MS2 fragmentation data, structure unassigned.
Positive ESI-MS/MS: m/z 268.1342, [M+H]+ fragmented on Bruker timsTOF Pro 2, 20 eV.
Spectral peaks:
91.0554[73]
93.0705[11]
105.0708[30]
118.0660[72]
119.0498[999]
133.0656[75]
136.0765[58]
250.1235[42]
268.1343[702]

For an [M+H]+ ion, the uncharged species has mass 268.1342 - 1.0073 = 267.1269 Da.
Searched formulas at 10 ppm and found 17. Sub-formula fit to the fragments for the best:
C14H18FNO3 -0.6 ppm, 97%
C17H17NO2 +3.7 ppm, 100%
C7H15F2N7O2 +5.2 ppm, 100%
C12H18ClN5 +6.9 ppm, 97%
C10H14FN7O +9.5 ppm, 100%
Tie-break: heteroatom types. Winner C17H17NO2 (+3.7 ppm, RDBE 10); runner-up C7H15F2N7O2 needs more element kinds.
So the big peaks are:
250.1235 C17H16NO+, loss of water (H2O)
136.0765 C8H10NO+, loss of C9H8O
133.0656 C9H9O+, loss of C8H9NO
119.0498 C8H7O+, loss of C9H11NO
118.0660 C8H8N+, loss of C9H10O2
105.0708 C8H9+, loss of C9H9NO2
91.0554 C7H7+, loss of C10H11NO2
Answer: 4-methyl-N-(3-phenyloxetan-3-yl)benzamide; C17H17NO2; Cc1ccc(C(=O)NC2(c3ccccc3)COC2)cc1
